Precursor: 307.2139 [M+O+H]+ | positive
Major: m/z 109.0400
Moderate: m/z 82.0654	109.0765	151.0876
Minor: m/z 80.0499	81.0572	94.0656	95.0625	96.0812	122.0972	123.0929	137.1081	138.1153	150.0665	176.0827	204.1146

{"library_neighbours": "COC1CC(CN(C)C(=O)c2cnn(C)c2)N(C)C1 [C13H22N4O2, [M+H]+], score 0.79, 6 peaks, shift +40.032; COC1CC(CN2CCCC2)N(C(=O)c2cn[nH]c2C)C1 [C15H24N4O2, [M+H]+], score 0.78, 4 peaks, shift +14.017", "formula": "C16H26N4O", "smiles": "Cc1cc(C(=O)N2CCCC3CN(C)CC32)nn1C(C)C", "instrument": "Bruker timsTOF Pro 2", "collision_energy": "60 eV", "ccs": "174.3"}
